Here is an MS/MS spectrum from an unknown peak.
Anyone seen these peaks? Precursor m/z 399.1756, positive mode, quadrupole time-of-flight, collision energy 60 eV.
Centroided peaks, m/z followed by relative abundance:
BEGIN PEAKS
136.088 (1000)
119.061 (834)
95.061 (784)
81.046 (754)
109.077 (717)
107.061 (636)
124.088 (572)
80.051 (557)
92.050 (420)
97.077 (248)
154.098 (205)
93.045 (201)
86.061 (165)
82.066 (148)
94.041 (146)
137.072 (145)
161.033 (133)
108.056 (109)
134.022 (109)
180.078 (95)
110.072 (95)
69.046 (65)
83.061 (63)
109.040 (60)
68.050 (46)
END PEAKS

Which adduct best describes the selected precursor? [M+H]+. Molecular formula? C17H21F3N6O2. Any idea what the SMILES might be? CC(C)n1cc(C2OCCC2NC(=O)NCc2cnc(C(F)(F)F)nc2)cn1.
